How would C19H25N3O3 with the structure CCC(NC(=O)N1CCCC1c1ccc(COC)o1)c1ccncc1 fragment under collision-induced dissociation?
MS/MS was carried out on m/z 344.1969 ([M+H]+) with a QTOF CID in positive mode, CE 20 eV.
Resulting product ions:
+++ [>30%]: m/z 150.092 / 312.171
++ [5-30%]: m/z 120.082 / 122.098 / 193.098
+ [<5%]: m/z 148.077 / 163.088 / 176.072 / 344.198
